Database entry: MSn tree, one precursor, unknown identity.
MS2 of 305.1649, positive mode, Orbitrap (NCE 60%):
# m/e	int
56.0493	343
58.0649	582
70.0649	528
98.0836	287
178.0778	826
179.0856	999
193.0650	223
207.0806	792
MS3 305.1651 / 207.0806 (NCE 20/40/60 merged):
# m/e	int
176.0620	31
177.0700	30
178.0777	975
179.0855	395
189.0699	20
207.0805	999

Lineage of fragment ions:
C20H21N2O+, minus C5H10N2 gives C15H11O+
Ion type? [M+H]+. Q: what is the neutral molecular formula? C20H20N2O. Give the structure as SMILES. CN1CCN(c2cc3ccccc3c(=O)c3ccccc23)CC1.
